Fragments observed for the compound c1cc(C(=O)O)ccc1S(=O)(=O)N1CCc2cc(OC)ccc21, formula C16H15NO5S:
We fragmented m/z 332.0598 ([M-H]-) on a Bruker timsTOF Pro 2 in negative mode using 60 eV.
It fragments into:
#mz  I(rel)  Annotation
76.033  1.00  C6H4-
133.053  0.26  C8H7NO-
139.995  0.24  C6H4O2S-
132.045  0.09  C8H6NO-
120.023  0.04  C7H4O2-
63.964  0.03  O2S-
CCS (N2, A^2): 179.0
